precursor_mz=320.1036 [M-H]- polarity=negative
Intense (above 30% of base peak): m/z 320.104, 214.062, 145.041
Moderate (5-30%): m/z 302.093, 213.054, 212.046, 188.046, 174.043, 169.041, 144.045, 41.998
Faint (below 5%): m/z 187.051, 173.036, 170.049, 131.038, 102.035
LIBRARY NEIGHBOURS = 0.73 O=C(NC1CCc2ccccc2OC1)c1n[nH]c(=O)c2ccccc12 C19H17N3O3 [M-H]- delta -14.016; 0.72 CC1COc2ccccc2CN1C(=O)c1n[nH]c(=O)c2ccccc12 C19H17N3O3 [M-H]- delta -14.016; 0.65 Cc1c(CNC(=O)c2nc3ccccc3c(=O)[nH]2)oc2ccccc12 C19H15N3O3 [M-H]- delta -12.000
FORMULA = C18H15N3O3
FRAGMENTS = 214.062 C11H8N3O2-, 213.054 C11H7N3O2-, 212.046 C11H6N3O2-, 145.041 C8H5N2O-, 41.998 CNO-
SMILES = c12ccccc1c(=O)[nH]nc2C(=O)NC1COc2ccccc2C1
INSTRUMENT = Orbitrap ID-X, MSn scans merged into one pseudo-MS2
COLLISION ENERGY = merged NCE 20/30/40/60
